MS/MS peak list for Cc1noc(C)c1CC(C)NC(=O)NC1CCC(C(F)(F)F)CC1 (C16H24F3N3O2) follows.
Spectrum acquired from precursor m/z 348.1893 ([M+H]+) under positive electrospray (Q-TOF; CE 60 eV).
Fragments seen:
**Major, >30%** 95.074 [C6H9N+]	96.081 [C6H10N+]	107.061	109.045 [C7H6F+]	111.062	131.067 [C7H9F2+]
**Moderate, 5-30%** 77.039	79.056	80.050	81.058 [C5H7N+]	83.029 [C5H4F+]	91.056	94.066	97.065 [C6H9O+]	108.082	117.070	122.085	123.092	137.106 [C8H13N2+]	138.092
Collision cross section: 201.4
